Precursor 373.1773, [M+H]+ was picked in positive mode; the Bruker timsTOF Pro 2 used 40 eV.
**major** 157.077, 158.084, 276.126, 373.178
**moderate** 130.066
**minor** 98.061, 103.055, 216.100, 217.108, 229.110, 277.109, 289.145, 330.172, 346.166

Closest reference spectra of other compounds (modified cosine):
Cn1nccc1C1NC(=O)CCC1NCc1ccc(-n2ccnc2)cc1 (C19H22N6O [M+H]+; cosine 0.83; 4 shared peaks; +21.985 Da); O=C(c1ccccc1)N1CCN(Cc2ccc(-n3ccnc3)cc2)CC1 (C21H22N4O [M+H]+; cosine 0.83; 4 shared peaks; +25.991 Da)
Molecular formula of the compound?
C21H20N6O
Assigned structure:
CCc1cc(=O)[nH]c(-c2ccc(NCc3ccc(-n4ccnc4)cc3)nc2)n1
